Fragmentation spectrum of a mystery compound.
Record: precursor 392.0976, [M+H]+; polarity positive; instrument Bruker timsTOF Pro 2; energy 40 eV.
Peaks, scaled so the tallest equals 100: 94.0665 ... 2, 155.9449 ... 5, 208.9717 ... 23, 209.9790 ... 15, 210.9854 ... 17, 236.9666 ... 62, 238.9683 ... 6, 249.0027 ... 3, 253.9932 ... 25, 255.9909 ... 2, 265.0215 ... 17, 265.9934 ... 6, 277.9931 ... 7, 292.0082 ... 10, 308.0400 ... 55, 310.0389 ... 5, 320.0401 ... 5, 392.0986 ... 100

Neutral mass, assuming [M+H]+: 392.0976 - 1.0073 = 391.0903 Da.
Allowing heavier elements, C18H22BrN3O2 fits at +2.0 ppm (RDBE 9).
Given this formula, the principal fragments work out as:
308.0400 C13H15BrN3O+, loss of C5H8O
292.0082 C12H11BrN3O+, loss of C6H12O
277.9931 C11H9BrN3O+, loss of C7H14O
265.9934 C10H9BrN3O+, loss of C8H14O
253.9932 C9H9BrN3O+, loss of C9H14O
236.9666 C9H6BrN2O+, loss of C9H17NO
210.9854 C8H8BrN2+, loss of C10H15NO2
209.9790 C8H7BrN2+, loss of C10H16NO2
208.9717 C8H6BrN2+, loss of C10H17NO2
Fragment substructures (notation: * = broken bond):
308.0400 *C(NC(=O)c1c(C)nc2ccc(Br)cn12)C(*)(C)C
265.9934 *C(*)NC(=O)c1c(C)nc2ccc(Br)cn12
253.9932 *NC(=O)c1c(C)nc2ccc(Br)cn12
236.9666 *C(=O)c1c(C)nc2ccc(Br)cn12
Identity: 6-bromo-N-{8,8-dimethyl-2-oxabicyclo[4.2.0]octan-7-yl}-2-methylimidazo[1,2-a]pyridine-3-carboxamide, C18H22BrN3O2, structure Cc1nc2ccc(Br)cn2c1C(=O)NC1C2CCCOC2C1(C)C.
